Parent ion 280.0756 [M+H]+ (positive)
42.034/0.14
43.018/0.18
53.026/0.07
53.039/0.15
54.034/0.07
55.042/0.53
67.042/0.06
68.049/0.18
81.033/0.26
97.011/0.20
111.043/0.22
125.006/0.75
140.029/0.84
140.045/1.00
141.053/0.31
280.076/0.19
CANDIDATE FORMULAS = C12H10F5NO (+0.2 ppm), C20H9NO (-0.3 ppm), C8H16ClF2NO5 (-0.7 ppm), C12H13N3O3S (+2.0 ppm), C9H14FN3O4S (-2.1 ppm); 22 CHNOPSFCl formulas within 5 ppm
FORMULA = C12H13N3O3S
PRECURSOR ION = C12H14N3O3S+
FRAGMENTS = 141.053 C5H7N3O2+; 140.045 C5H6N3O2+; 140.029 C7H8OS+; 125.006 C6H5OS+; 111.043 C4H5N3O+; 97.011 C5H5S+
CLASS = Imidazoles
GROUPS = nitro; thioether; benzene ring; imidazole
NAME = Fexinidazole
SMILES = c1(SC)ccc(OCc2ncc([N+](=O)[O-])n2C)cc1
INSTRUMENT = Orbitrap ID-X, MSn scans merged into one pseudo-MS2
COLLISION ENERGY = stepped or merged NCE 20/30/40/60
